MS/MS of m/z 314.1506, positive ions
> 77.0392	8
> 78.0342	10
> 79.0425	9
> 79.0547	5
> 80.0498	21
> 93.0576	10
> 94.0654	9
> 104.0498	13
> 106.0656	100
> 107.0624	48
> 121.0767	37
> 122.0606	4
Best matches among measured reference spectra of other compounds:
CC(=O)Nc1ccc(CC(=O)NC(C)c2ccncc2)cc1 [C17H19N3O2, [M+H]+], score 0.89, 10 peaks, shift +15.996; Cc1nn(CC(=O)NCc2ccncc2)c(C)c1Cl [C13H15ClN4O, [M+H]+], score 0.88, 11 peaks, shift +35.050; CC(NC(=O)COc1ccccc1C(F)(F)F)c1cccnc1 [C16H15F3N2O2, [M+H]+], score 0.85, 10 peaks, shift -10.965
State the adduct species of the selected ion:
[M+H]+
Formula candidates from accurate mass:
C9H21ClFN7O2 (+1.3 ppm), C14H20FN3O4 (-1.5 ppm), C8H21FN7O3P (+1.8 ppm), C17H19N3O3 (+2.2 ppm), C17H22ClF2N (+7.8 ppm); 35 CHNOPSFCl formulas within 10 ppm
Empirical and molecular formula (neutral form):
C17H19N3O3
Compound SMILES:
COC(=O)CC(NC(=O)CCc1ccncc1)c1ccncc1
MS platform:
Bruker timsTOF Pro 2
Energy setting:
60 eV
Collision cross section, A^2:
172.0
